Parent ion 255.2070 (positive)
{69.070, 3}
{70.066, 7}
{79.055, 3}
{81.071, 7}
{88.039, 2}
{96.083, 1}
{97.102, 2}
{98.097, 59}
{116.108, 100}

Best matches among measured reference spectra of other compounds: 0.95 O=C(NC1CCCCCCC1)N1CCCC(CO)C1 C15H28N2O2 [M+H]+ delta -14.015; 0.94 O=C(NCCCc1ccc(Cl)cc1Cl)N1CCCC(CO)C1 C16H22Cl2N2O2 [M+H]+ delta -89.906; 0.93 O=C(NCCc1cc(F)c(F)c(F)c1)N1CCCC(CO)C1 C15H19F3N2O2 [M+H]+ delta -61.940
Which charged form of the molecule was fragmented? [M+H]+
Neutral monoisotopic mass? 254.1994
What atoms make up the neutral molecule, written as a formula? C14H26N2O2
What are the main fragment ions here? 116.108 C6H14NO+; 98.097 C6H12N+; 81.071 C6H9+; 79.055 C6H7+; 70.066 C4H8N+; 69.070 C5H9+
Output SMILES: O=C(NC1CCCCCC1)N1CCCC(CO)C1
MS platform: Bruker timsTOF Pro 2
Energy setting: 40 eV
Collision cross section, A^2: 163.5
